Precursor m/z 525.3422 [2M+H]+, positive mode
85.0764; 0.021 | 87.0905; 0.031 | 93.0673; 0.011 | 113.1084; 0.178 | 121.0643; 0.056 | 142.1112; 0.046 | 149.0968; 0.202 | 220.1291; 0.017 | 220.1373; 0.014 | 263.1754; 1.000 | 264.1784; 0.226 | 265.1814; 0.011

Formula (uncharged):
C15H22N2O2
Candidate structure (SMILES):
CCc1ccccc1OC(C)C(=O)N1CCNCC1
Which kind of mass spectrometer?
Bruker timsTOF Pro 2
CE:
stepped 20/40/60 eV
CCS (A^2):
229.3
